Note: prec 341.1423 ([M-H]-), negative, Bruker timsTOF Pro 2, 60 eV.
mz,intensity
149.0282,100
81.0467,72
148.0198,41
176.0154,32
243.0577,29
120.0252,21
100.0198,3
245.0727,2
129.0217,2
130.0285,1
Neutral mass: 342.1492. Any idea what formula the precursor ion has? C18H18FN4O2-. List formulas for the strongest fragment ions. 243.0577 C13H8FN2O2-; 176.0154 C9H3FNO2-; 120.0252 C7H3FN-. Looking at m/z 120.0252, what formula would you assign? C7H3FN-. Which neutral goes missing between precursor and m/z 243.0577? C5H10N2. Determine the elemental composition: C18H19FN4O2. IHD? 11. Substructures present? amide, methoxy, benzene ring, indole, pyrrolidine, pyrazole, aryl fluoride. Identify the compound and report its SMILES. COc1ccc(F)c2[nH]c(C(=O)N3CCC(n4cc(C)cn4)C3)cc12.
